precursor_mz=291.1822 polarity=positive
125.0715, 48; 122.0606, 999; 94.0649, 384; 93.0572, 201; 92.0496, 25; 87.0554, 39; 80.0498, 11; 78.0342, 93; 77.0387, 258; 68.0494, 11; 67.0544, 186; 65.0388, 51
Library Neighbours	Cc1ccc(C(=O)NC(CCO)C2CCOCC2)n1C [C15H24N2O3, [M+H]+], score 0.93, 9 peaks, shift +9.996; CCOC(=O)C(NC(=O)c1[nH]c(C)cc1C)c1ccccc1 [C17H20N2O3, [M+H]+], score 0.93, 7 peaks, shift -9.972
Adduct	[M+H]+
Formula	C15H22N4O2
Fragments	125.0715 C6H9N2O+, 122.0606 C7H8NO+, 94.0649 C6H8N+, 93.0572 C6H7N+, 78.0342 C5H4N+, 77.0387 C6H5+, 67.0544 C5H7+, 65.0388 C5H5+
Rdbe	7
Smiles	N1(C(=O)c2c(C)ccn2C)CCC(N2CCNC2=O)CC1
Instrument	Bruker timsTOF Pro 2
Collision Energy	60 eV
Ccs	163.2
